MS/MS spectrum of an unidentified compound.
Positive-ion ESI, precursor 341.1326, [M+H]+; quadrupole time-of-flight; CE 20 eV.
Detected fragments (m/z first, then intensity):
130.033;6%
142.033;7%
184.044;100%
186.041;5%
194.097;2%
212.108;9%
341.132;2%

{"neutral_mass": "340.1245", "precursor_ion": "C19H21N2O2S+", "formula": "C19H20N2O2S", "smiles": "Cc1ccc2ccccc2c1NC(=O)CCn1c(C)c(C)sc1=O"}
